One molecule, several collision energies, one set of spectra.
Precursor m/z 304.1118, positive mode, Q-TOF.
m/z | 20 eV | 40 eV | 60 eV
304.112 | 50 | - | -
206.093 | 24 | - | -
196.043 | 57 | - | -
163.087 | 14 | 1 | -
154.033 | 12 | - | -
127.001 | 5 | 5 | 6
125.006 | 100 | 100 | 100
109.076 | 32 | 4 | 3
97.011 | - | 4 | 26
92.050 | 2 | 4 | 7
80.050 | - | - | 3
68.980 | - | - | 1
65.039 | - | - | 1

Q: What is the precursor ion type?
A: [M+H]+
Q: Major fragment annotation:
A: 206.093 C10H12N3O2+; 196.043 C9H10NO2S+; 163.087 C9H11N2O+; 154.033 C7H8NOS+; 125.006 C6H5OS+; 109.076 C6H9N2+; 97.011 C5H5S+
Q: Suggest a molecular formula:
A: C15H17N3O2S
Q: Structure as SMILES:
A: N(CCC(=O)NCc1cccnc1)C(=O)c1sccc1C
